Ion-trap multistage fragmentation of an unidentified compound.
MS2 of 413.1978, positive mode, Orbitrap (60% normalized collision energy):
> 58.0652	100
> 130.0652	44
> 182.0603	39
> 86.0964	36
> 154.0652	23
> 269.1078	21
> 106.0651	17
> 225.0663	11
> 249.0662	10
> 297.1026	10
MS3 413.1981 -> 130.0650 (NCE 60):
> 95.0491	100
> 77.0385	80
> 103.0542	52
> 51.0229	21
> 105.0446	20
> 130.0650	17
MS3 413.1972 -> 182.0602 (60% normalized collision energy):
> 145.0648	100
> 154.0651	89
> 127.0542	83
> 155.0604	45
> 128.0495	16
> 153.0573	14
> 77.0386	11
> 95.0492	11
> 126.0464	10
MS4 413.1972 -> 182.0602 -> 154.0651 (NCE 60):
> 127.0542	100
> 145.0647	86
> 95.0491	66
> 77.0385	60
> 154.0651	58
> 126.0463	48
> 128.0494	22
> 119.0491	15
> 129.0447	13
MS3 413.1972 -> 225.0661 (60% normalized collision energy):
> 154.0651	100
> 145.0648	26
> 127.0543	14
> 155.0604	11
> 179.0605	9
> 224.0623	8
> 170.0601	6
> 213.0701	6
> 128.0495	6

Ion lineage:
C25H25N4O2+ -(C16H17N3O2)-> C9H8N+
C25H25N4O2+ -(C12H16N2)-> C13H9N2O2+
{"adduct": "[M+H]+", "formula": "C25H24N4O2", "smiles": "CN(C)CCCn1cc(C2=C(c3c[nH]c4ccccc34)C(=O)NC2=O)c2ccccc21", "name": "bisindolylmaleimide i"}
